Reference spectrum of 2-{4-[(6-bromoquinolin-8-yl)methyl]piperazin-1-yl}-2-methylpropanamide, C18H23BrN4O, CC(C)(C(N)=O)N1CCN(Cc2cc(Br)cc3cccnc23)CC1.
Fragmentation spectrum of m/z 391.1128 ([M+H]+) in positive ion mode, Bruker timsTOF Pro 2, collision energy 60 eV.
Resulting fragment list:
72.082 ... 4.0 [C4H10N+]
83.058 ... 5.1
84.081 ... 6.6 [C5H10N+]
85.075 ... 4.6 [C4H9N2+]
86.059 ... 2.8 [C4H8NO+]
111.092 ... 30.3 [C6H11N2+]
114.047 ... 3.5
126.115 ... 17.2 [C7H14N2+]
127.122 ... 22.8 [C7H15N2+]
140.051 ... 3.8 [C10H6N+]
141.058 ... 95.2 [C10H7N+]
219.976 ... 100.0 [C10H7BrN+]
220.975 ... 3.1
265.020 ... 4.3
346.087 ... 3.0
Ion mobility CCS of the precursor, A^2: 185.7
